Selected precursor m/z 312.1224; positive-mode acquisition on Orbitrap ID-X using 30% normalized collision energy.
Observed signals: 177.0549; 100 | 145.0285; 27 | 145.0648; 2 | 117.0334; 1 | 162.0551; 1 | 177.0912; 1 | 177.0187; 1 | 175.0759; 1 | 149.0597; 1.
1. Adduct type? [M+H-H2O]+
2. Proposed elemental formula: C18H19NO5
3. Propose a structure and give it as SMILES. COc1cc(C=CC(=O)NCC(O)c2ccc(O)cc2)ccc1O
4. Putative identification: N-trans-Feruloyloctopamine
